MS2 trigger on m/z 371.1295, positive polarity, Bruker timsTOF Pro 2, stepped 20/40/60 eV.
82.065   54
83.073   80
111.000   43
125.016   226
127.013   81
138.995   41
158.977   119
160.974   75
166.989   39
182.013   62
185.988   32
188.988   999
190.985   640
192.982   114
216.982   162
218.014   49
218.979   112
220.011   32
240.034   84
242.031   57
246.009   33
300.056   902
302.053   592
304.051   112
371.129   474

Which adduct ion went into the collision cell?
[M+H]+
What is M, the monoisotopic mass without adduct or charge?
370.1215
Which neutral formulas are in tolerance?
C18H24Cl2N2O2 (+2.0 ppm), C16H23Cl2F3N2 (+8.6 ppm), C18H27O2PS2 (+8.7 ppm); 119 CHNOPSFCl formulas within 10 ppm
What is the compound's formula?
C18H24Cl2N2O2
Structure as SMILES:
COC(=O)C(c1cccc(Cl)c1Cl)N1CCCC(N2CCCC2)C1
Compound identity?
methyl 2-(2,3-dichlorophenyl)-2-[3-(pyrrolidin-1-yl)piperidin-1-yl]acetate
